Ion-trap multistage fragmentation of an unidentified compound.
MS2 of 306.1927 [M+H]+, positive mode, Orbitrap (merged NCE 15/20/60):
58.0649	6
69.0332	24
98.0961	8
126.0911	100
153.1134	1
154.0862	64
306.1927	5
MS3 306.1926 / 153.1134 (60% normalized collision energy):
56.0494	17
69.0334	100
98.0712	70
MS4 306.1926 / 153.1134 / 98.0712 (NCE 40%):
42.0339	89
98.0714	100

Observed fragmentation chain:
C15H24N5O2+, minus C8H11NO2 gives C7H13N4+, minus C3H5N gives C4H8N3+
FORMULA	C15H23N5O2
SMILES	C(CC)(C(=O)N1CC(n2nc(C)nc2C)C1)N1CCCC1=O
